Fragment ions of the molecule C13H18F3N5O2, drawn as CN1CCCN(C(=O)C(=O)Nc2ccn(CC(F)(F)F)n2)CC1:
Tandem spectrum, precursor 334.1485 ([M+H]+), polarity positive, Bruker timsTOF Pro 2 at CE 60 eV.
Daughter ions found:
major (30-100%) at m/z 122.0356; 113.0719 [C5H9N2O+]; 192.0388 [C6H5F3N3O+]; 172.0326.
moderate (5-30%) at m/z 98.0852 [C5H10N2+]; 85.0767 [C4H9N2+]; 112.0999 [C6H12N2+]; 129.0266.
minor (0-5%) at m/z 84.0815 [C5H10N+]; 79.0303; 144.0385; 176.0441 [C6H5F3N3+]; 98.0601 [C5H8NO+]; 83.0613 [C4H7N2+]; 72.0825 [C4H10N+]; 117.0258; 131.0053.
CCS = 167.3
